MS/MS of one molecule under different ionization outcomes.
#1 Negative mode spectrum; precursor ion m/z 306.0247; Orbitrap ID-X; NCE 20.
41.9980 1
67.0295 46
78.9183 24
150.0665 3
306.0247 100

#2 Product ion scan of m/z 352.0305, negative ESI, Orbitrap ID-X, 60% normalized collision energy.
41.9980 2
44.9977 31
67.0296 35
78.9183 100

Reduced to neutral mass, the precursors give 307.0320 from 306.0247 as [M-H]-; 307.0323 from 352.0305 as [M+HCOO]-.
Molecular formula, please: C13H14BrN3O
Annotate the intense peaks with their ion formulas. from the [M+HCOO]- precursor, 78.9183 Br-, 67.0296 C3H3N2-
Any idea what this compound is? 3-bromo-N-[3-(1H-imidazol-1-yl)propyl]benzamide
Suggested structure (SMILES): O=C(NCCCn1ccnc1)c1cccc(Br)c1
